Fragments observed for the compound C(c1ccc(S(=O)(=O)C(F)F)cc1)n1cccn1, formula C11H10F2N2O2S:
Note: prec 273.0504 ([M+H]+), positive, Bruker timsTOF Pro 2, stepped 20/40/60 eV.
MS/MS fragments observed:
strong (>30%): 89.039 [C7H5+] 90.047 [C7H6+] 154.009 205.013 [C8H7F2O2S+] 273.051 [C11H11F2N2O2S+]
medium (5-30%): 78.047 [C6H6+] 106.042 107.049 158.084 [C10H10N2+]
weak (<5%): 77.039 157.077 [C10H9N2+]
Ion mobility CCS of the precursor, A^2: 161.4
